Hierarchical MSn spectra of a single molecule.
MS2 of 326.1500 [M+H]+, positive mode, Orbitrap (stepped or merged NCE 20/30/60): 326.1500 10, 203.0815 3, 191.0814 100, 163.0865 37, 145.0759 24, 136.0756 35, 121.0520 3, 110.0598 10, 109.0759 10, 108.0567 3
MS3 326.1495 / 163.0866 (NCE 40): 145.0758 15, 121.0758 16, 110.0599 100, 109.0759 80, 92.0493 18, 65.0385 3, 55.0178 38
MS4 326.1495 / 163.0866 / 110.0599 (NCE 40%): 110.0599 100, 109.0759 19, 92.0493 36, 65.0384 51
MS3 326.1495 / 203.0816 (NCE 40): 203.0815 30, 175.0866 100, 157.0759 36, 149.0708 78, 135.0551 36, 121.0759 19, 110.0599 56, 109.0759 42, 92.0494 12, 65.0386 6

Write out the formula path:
C18H20N3O3+, minus C9H9NO2 gives C9H11N2O+, minus C3H3N gives C6H8NO+
C18H20N3O3+, minus C7H9NO gives C11H11N2O2+
Suggest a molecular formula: C18H19N3O3
Top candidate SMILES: COc1ccc(N2CC(C(=O)Nc3cc(C)ccn3)CC2=O)cc1
